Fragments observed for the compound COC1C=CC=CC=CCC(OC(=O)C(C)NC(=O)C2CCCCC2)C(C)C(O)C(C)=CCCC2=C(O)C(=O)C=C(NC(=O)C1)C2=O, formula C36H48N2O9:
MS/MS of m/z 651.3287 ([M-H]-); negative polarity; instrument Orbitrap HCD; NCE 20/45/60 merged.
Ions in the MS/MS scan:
83.050 / 0.18 C5H7O-; 88.040 / 0.77 C3H6NO2-; 122.025 / 0.09 C6H4NO2-; 123.033 / 0.15 C6H5NO2-; 150.020 / 0.92; 151.028 / 0.62; 152.035 / 0.30; 177.007 / 0.21; 178.014 / 0.23; 198.113 / 1.00 C10H16NO3-; 234.076 / 0.71; 235.084 / 0.09; 261.063 / 0.12; 420.179 / 0.11; 452.206 / 0.14; 651.326 / 0.21 C36H47N2O9-
